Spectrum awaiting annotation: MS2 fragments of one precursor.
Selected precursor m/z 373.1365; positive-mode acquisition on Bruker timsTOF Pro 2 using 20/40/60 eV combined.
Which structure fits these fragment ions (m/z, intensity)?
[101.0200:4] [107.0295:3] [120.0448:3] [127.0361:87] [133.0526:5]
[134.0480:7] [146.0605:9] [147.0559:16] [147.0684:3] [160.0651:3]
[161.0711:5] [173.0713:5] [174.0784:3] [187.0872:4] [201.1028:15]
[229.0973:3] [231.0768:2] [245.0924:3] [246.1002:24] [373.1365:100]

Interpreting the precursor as [M+H]+ gives M = 373.1365 - 1.0073, i.e. 372.1292 Da.
For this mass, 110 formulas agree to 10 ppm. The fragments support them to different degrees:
C13H18F2N8OS 0.0 ppm, 100%
C15H16N8O4 -0.6 ppm, 99%
C17H19F3N2O4 -1.3 ppm, 100%
C11H20F3N6O3P +1.5 ppm, 100%
C20H18F2N2O3 +1.8 ppm, 100%
Fragment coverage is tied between C20H18F2N2O3 and C17H19F3N2O4; the assignment is C20H18F2N2O3 (+1.8 ppm, RDBE 12).
Annotated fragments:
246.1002 C13H14N2O3+, loss of C7H5F2
161.0711 C9H9N2O+, loss of C11H10F2O2
146.0605 C9H8NO+, loss of C11H11F2NO2
134.0480 C7H6N2O+, loss of C13H13F2O2
127.0361 C7H5F2+, loss of C13H14N2O3
For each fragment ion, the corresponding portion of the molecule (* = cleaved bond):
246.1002 *OC(=O)C1CCN(c2nc3ccccc3o2)CC1
134.0480 *N(*)c1nc2ccccc2o1
127.0361 *Cc1cccc(F)c1F
In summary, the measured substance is c1(COC(=O)C2CCN(c3nc4ccccc4o3)CC2)cccc(F)c1F, of composition C20H18F2N2O3.
